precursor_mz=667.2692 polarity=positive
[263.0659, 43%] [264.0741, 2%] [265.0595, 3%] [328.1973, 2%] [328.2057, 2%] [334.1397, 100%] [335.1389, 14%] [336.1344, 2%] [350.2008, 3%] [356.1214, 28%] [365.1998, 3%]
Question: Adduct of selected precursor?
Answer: [2M+H]+
Question: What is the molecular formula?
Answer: C17H20FN3OS
Question: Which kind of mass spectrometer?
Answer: Bruker timsTOF Pro 2
Question: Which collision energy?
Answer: 40 eV
Question: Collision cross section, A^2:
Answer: 250.4
